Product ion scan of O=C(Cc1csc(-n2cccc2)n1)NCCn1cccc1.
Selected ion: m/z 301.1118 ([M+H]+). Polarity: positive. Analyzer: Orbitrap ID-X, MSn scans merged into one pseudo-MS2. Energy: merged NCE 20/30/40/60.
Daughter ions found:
{"mz_values": [44.0495, 44.9794, 67.0542, 70.9949, 93.0446, 94.0286, 94.0650, 111.0915, 130.0651, 137.0708, 157.0760, 158.0838, 163.0324, 174.1026, 190.0433, 191.0273, 216.0592, 234.0696, 283.1014, 301.1121], "intensity_values": [4, 18, 8, 24, 6, 8, 12, 6, 5, 8, 6, 49, 50, 6, 7, 12, 18, 70, 100, 11], "annotation": ["C2H6N+", "", "", "", "", "", "C6H8N+", "C6H11N2+", "", "C7H9N2O+", "", "", "C8H7N2S+", "", "C9H8N3S+", "C9H7N2OS+", "C11H10N3S+", "C11H12N3OS+", "C15H15N4S+", "C15H17N4OS+"]}
